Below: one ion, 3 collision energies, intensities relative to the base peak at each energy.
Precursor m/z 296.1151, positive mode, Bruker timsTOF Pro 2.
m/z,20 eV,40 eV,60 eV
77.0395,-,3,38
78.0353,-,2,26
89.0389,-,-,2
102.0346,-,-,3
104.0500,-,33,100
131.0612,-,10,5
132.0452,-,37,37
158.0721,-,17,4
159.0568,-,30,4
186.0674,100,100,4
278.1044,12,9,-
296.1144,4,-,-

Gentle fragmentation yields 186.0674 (C10H8N3O+) as the main ion, while stronger fragmentation makes 104.0500 (C7H6N+) the main ion.
Q: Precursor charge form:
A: [M+H]+
Q: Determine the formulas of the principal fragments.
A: 278.1044 C15H12N5O+, 186.0674 C10H8N3O+, 158.0721 C9H8N3+, 132.0452 C8H6NO+, 104.0500 C7H6N+, 78.0353 C5H4N+, 77.0395 C6H5+
Q: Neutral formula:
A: C15H13N5O2
Q: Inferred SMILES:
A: Cc1cc(-n2cncn2)ccc1C(=O)Nc1cnccc1O
